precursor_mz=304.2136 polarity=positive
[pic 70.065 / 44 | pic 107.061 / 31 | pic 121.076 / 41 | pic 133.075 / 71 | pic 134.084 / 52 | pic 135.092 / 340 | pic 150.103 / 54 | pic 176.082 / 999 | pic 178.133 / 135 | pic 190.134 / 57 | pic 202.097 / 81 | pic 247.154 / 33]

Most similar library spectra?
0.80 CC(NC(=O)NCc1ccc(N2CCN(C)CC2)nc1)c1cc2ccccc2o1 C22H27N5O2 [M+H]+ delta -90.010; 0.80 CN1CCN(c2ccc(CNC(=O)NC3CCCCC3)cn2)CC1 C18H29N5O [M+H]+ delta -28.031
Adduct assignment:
[M+H]+
Which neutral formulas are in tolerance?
C16H25N5O (+1.4 ppm), C13H26FN5O2 (-2.4 ppm), C15H30ClN3O (-4.7 ppm); 8 CHNOPSFCl formulas within 10 ppm
Write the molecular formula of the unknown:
C16H25N5O
What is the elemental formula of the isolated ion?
C16H26N5O+
Give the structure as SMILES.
n1cc(CNC(=O)NCC2CC2)ccc1N1CCN(C)CC1
Instrument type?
Bruker timsTOF Pro 2
Collision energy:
40 eV
CCS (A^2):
184.3
